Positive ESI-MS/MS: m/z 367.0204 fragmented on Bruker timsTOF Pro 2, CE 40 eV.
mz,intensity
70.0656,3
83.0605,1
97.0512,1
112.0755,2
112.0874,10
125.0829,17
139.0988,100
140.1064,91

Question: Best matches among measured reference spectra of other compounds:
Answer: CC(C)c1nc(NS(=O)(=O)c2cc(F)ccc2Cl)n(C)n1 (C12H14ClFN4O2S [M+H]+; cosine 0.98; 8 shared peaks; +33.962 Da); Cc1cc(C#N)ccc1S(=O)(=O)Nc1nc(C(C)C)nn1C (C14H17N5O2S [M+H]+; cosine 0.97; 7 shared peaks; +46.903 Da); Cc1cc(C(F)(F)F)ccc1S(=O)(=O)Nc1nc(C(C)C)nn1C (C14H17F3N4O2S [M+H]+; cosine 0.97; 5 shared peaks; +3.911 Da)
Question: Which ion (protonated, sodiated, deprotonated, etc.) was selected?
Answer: [M+H]+
Question: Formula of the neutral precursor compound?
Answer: C12H13Cl2FN4O2S
Question: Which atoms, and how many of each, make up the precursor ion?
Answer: C12H14Cl2FN4O2S+
Question: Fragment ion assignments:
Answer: 112.0874 C5H10N3+
Question: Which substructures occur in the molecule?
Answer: sulfonamide, benzene ring, aryl fluoride, aryl chloride
Question: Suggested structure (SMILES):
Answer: CC(C)c1nc(NS(=O)(=O)c2c(Cl)cc(F)cc2Cl)n(C)n1
